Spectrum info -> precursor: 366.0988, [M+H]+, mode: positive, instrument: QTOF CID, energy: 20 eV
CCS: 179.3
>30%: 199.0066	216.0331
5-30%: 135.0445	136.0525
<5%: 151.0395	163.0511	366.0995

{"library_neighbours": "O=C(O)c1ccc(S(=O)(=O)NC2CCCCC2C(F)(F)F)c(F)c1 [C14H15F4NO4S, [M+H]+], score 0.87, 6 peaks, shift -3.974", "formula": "C15H18F3NO4S", "precursor_ion": "C15H19F3NO4S+", "smiles": "FC(F)(F)C1CCC(NS(=O)(=O)c2ccc3c(c2)OCCO3)CC1"}
